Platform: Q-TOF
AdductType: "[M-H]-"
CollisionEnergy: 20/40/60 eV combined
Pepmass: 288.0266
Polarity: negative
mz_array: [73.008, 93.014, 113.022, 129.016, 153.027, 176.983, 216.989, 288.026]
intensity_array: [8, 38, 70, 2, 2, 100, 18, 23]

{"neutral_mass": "289.0333", "precursor_ion": "C10H8F2N3O3S-", "fragments": "176.983 C6H3F2O2S-; 113.022 C6H3F2-; 93.014 C6H2F-", "formula": "C10H9F2N3O3S", "rdbe": "7", "groups": "aniline nitrogen; sulfonamide; benzene ring; aryl fluoride", "smiles": "CCc1nc(NS(=O)(=O)c2cc(F)cc(F)c2)no1"}
